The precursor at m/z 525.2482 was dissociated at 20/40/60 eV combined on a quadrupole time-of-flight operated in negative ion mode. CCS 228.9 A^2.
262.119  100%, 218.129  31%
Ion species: [2M-H]-. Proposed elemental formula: C13H17N3O3. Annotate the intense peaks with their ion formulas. 262.119 C13H16N3O3-; 218.129 C12H16N3O-. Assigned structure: Cc1cc(C(=O)N2CCCCC2CC(=O)O)cnn1.
